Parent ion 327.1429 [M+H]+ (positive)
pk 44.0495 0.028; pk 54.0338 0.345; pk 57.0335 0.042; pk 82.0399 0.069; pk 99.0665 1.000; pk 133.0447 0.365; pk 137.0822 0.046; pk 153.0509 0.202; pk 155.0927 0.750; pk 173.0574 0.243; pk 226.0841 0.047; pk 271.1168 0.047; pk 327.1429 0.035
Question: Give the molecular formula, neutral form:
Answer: C15H17F3N4O
Question: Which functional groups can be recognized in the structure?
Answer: amide; benzene ring; trifluoromethyl
Question: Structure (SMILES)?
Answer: CCC(=O)NCc1cn(C(C)c2ccc(C(F)(F)F)cc2)nn1
Question: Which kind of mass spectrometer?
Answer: Orbitrap ID-X, MSn scans merged into one pseudo-MS2
Question: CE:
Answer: stepped or merged NCE 15/20/30/40/60
